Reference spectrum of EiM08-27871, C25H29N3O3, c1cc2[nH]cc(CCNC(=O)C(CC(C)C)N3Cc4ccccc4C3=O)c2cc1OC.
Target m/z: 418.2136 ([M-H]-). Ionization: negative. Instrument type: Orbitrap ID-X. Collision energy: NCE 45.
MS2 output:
-----
m_z 41.9979; rel 999; ann CNO-
m_z 96.0811; rel 35; ann C6H10N-
m_z 111.0191; rel 32
m_z 114.0916; rel 150; ann C6H12NO-
m_z 131.0366; rel 284; ann C8H5NO-
m_z 132.0444; rel 554; ann C8H6NO-
m_z 134.0602; rel 70; ann C8H8NO-
m_z 144.0443; rel 541; ann C9H6NO-
m_z 145.0521; rel 184; ann C9H7NO-
m_z 157.0520; rel 483; ann C10H7NO-
m_z 174.0784; rel 62; ann C10H10N2O-
m_z 189.1020; rel 62; ann C11H13N2O-
m_z 200.1066; rel 237; ann C13H14NO-
m_z 202.1222; rel 165; ann C13H16NO-
m_z 227.1174; rel 129; ann C14H15N2O-
m_z 245.1276; rel 200; ann C14H17N2O2-
m_z 272.1512; rel 157; ann C16H20N2O2-
-----
